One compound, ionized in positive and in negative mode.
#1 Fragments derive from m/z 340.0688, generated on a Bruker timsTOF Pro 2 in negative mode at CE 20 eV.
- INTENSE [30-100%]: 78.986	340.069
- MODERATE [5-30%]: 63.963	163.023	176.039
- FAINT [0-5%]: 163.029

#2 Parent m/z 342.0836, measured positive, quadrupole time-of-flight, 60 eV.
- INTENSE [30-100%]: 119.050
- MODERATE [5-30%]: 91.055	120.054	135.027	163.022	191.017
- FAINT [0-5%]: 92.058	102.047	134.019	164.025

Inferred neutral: 341.0761 from 340.0688 as [M-H]-; 341.0763 from 342.0836 as [M+H]+
{"formula": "C15H19NO4S2", "fragments": "from the [M-H]- precursor, 176.039 C6H10NO3S-; 163.023 C9H7OS-; 78.986 CH3O2S-; 63.963 O2S-", "smiles": "Cc1ccc(-c2ccc(C(=O)NCC(C)(C)S(C)(=O)=O)s2)o1"}
